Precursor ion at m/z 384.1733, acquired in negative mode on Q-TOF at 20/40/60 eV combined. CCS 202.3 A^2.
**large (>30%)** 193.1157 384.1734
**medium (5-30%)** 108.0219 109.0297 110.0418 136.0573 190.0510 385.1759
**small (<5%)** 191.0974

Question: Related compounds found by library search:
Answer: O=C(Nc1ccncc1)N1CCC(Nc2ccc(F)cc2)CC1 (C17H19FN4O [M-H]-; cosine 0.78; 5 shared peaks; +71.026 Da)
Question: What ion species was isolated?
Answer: [M-H]-
Question: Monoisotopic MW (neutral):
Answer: 385.1802
Question: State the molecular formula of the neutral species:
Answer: C21H24FN3O3
Question: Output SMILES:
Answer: O=C(NCC1COc2ccccc2O1)N1CCC(Nc2ccc(F)cc2)CC1
